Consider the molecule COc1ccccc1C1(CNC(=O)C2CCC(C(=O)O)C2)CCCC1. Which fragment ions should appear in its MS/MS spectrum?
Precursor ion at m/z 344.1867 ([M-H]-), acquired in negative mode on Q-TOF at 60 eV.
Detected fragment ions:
(244.1335, 4)
(190.1240, 8)
(172.1124, 20)
(161.0970, 32)
(159.0810, 10)
(138.0558, 100)
(95.0494, 6)
(93.0345, 4)
